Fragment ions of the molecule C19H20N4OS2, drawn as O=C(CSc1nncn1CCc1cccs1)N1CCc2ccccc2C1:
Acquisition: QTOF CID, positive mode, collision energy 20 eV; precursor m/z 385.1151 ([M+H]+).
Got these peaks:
- +++ 30-100%: 252.027 [C10H10N3OS2+]
- ++ 5-30%: 111.027 [C6H7S+], 254.023, 385.115 [C19H21N4OS2+]
